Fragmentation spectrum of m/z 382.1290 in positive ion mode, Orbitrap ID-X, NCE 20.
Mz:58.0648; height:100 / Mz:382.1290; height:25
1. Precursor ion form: [M]+
2. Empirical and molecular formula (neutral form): C21H20NO6+
3. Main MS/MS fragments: 58.0648 C3H8N+
4. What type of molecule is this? Alkaloids and derivatives > Phthalide isoquinolines
5. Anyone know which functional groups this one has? lactone; quaternary ammonium; benzene ring
6. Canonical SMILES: O1COc2c1ccc1c2C(=O)OC1C1c2cc3c(cc2CC[N+]1(C)C)OCO3
7. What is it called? l-Bicuculline (methobromide)
